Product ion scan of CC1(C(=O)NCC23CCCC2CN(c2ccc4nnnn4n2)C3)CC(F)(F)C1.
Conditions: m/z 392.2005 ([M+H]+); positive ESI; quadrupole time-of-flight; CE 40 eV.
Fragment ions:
Dominant, 30-100%: [105.0528, 146.0870, 160.1131, 187.1238, 272.1763, 309.1781, 336.1889, 392.2013]
Intermediate, 5-30%: [77.0205, 133.0467, 173.1081, 174.1158]
